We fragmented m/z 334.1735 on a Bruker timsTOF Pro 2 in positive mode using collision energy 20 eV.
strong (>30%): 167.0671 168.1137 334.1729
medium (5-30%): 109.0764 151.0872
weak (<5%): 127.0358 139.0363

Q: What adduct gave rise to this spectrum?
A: [M+H]+
Q: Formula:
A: C18H21F2N3O
Q: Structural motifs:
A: amide, benzene ring, pyrazole, aryl fluoride
Q: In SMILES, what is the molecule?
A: C1CCC1(NC(=O)CCc1c(C)n[nH]c1C)c1ccc(F)cc1F
Q: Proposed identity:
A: N-[1-(2,4-difluorophenyl)cyclobutyl]-3-(3,5-dimethyl-1H-pyrazol-4-yl)propanamide
